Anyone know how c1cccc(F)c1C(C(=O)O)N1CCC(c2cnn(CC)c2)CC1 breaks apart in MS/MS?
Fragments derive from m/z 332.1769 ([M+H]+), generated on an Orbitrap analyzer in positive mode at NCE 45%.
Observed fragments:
strong (>30%): 180.150 [C10H18N3+] 153.035 [C8H6FO2+] 125.040 [C7H6FO+] 123.092 [C7H11N2+] 97.045 [C6H6F+] 84.081 [C5H10N+]
medium (5-30%): 286.172 [C17H21FN3+] 164.087 [C10H11FN+] 149.107 [C9H13N2+] 138.071 [C8H9FN+] 109.045 [C7H6F+] 97.076 [C5H9N2+] 83.073 [C5H9N+] 82.065 [C5H8N+] 68.049 [C4H6N+] 56.049 [C3H6N+]
